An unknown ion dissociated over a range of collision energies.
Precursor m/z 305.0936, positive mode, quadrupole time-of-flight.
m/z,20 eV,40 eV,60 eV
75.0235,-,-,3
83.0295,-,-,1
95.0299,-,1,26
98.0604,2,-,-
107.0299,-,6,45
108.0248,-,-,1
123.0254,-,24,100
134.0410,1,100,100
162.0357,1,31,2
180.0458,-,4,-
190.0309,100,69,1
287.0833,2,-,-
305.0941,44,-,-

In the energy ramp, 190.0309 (C10H5FNO2+) starts as the base peak and 134.0410 (C8H5FN+) ends as it.
ADDUCT	[M+H]+
FORMULA	C15H13FN2O4
SMILES	O=C(O)C1CCN(C(=O)c2ncoc2-c2ccccc2F)C1
